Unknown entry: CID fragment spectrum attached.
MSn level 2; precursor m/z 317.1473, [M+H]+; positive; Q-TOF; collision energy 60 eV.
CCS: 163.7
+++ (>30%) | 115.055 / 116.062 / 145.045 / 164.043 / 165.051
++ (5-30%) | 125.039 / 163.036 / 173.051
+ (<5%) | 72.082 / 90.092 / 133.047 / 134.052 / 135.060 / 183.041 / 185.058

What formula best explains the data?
C15H19F3N2O2
What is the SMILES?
CCC(CO)NC(=O)NC1(C(F)(F)F)CCc2ccccc21
